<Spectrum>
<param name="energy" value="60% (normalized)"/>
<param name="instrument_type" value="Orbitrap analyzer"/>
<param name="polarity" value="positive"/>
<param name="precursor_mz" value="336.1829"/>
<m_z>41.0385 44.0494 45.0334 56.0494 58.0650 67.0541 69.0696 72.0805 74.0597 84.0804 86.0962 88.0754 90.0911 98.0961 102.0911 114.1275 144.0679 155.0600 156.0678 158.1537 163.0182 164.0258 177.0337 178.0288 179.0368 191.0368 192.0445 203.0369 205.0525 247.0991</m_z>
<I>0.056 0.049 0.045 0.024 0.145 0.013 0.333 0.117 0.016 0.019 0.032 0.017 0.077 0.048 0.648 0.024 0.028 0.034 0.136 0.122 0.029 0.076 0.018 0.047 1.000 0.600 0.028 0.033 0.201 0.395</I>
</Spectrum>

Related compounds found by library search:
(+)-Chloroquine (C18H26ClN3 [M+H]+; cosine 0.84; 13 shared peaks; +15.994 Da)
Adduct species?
[M+H]+
What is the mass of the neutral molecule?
335.1764
Formulas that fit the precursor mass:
C13H26ClF4N3 (+1.4 ppm), C18H26ClN3O (-2.4 ppm), C11H25F4N5S (-3.2 ppm); 15 CHNOPSFCl formulas within 5 ppm
Give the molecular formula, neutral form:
C18H26ClN3O
Formula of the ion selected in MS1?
C18H27ClN3O+
Loss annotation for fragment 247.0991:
C4H11NO
Superclass/class:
Quinolines and derivatives / Aminoquinolines and derivatives
Compound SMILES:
c1cc2c(NC(C)CCCN(CC)CCO)ccnc2cc1Cl
What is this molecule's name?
Hydroxychloroquine
